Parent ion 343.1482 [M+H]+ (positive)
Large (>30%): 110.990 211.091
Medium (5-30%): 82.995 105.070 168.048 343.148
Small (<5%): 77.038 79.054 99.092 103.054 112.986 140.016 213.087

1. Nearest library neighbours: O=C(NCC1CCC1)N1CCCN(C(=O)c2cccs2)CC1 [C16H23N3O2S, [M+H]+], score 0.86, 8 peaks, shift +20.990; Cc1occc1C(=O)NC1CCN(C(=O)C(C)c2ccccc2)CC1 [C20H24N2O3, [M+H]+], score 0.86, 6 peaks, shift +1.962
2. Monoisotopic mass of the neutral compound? 342.1402
3. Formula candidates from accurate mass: C19H22N2O2S (+2.1 ppm), C12H19FN8OS (+6.6 ppm), C19H19FN2O3 (+8.6 ppm); 66 CHNOPSFCl formulas within 10 ppm
4. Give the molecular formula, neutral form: C19H22N2O2S
5. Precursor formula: C19H23N2O2S+
6. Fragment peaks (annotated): 211.091 C10H15N2OS+, 168.048 C8H10NOS+, 110.990 C5H3OS+, 105.070 C8H9+, 82.995 C4H3S+
7. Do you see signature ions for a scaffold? 77.038 = phenyl
8. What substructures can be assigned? amide, benzene ring, thiophene
9. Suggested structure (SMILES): Cc1cccc(CC(=O)N2CCCN(C(=O)c3ccsc3)CC2)c1
10. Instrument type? Bruker timsTOF Pro 2
11. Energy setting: 20/40/60 eV combined
12. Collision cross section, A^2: 177.7
